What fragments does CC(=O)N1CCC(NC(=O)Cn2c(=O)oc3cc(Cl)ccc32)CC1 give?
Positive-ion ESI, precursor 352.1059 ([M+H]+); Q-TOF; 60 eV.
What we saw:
tall at m/z 84.081; 111.000; 182.000.
medium at m/z 102.034; 138.011.
CCS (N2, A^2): 176.5
